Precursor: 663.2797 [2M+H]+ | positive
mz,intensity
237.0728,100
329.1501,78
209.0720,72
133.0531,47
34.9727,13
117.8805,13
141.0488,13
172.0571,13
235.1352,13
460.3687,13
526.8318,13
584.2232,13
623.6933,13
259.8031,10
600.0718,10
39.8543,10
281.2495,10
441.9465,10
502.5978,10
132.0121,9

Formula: C17H21N3O2S
Fragments: 141.0488 C6H9N2S+, 132.0121 C4H6NO2S+
Smiles: CCC(C)n1cnc(S(=O)(=O)N2CC3(CC3)c3ccccc32)c1
Instrument: Bruker timsTOF Pro 2
Collision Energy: 60 eV
Ccs: 240.8
